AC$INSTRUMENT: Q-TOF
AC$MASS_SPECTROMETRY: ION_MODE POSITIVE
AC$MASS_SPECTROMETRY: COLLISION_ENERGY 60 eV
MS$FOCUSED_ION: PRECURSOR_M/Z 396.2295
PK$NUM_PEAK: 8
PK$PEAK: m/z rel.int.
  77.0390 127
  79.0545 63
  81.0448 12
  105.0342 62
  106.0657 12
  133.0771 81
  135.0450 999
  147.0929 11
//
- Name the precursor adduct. [M+H]+
- Identify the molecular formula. C23H29N3O3
- Best-matching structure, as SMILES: CCN(Cc1ccc2c(c1)OCO2)C(=O)C1C2CCC1(c1ccnn1C(C)C)C2
